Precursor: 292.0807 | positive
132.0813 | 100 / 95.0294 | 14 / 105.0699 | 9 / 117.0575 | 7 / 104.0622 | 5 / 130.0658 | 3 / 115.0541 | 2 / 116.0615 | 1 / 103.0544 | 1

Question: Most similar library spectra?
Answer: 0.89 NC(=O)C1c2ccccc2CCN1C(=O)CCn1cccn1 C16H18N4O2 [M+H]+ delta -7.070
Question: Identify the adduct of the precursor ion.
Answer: [M+H]+
Question: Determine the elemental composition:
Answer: C15H14FNO2S
Question: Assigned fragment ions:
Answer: 132.0813 C9H10N+; 105.0699 C8H9+; 95.0294 C6H4F+
Question: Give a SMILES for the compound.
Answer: O=S(=O)(c1cccc(F)c1)N1CCc2ccccc2C1
Question: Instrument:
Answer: Bruker timsTOF Pro 2
Question: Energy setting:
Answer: 40 eV
Question: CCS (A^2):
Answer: 159.1
